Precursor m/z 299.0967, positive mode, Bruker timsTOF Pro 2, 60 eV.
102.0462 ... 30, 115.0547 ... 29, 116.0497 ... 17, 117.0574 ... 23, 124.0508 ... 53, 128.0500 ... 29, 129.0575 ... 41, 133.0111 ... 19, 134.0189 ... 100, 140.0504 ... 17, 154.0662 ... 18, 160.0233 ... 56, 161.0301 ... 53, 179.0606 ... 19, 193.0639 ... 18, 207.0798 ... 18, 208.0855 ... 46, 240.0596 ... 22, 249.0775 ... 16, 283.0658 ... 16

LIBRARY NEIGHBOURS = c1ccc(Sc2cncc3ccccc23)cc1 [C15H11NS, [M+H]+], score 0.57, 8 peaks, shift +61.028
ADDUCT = [M+H]+
FORMULA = C15H14N4OS
GROUPS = thioether; benzene ring; pyrazole; pyrimidine
SMILES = CSc1ccc(C=Cc2nc3c(cnn3C)c(=O)[nH]2)cc1
